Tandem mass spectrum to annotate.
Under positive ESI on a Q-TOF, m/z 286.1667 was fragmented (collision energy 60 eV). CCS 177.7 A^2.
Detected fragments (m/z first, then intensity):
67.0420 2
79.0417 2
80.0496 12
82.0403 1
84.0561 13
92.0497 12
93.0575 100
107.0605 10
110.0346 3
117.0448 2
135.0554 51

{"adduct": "[M+H]+", "formula": "C15H19N5O", "groups": "urea, pyridine, pyrazole", "smiles": "O=C(NCc1ccncc1)Nc1ccnn1C1CCCC1", "name": "3-(1-cyclopentyl-1H-pyrazol-5-yl)-1-[(pyridin-4-yl)methyl]urea"}
